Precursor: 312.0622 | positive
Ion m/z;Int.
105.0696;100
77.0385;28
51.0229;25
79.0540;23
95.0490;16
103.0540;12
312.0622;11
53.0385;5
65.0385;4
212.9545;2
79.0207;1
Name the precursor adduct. [M+H]+
Elemental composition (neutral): C16H13N3S2
Fragmentation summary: 105.0696 C8H9+, 103.0540 C8H7+, 79.0540 C6H7+, 77.0385 C6H5+
Q: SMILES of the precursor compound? Cc1cccc(CSc2nnc3sc4ccccc4n23)c1
Which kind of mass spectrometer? Orbitrap ID-X, MSn scans merged into one pseudo-MS2
CE: stepped or merged NCE 20/30/40/60
